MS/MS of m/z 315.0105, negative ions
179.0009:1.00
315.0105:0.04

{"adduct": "[M-H]-", "formula": "C14H9ClN4OS", "groups": "amide, benzene ring, pyridine, aryl chloride", "smiles": "c1ccc(-c2nnc(NC(=O)c3ccc(Cl)cc3)s2)cn1", "instrument": "Orbitrap ID-X", "collision_energy": "45% (normalized)"}
